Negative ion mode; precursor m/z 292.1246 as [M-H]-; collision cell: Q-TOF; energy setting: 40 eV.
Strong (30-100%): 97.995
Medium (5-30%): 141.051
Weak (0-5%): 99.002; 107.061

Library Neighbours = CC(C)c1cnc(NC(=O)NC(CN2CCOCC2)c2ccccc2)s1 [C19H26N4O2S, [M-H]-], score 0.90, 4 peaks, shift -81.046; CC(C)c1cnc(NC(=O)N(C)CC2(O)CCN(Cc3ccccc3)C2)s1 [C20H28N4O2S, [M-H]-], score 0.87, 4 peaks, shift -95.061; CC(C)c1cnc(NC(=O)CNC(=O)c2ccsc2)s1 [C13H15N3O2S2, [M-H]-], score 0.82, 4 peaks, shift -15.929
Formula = C13H19N5OS
Smiles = Cc1c(CNC(=O)Nc2ncc(C(C)C)s2)cnn1C
Name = 1-[(1,5-dimethyl-1H-pyrazol-4-yl)methyl]-3-[5-(propan-2-yl)-1,3-thiazol-2-yl]urea
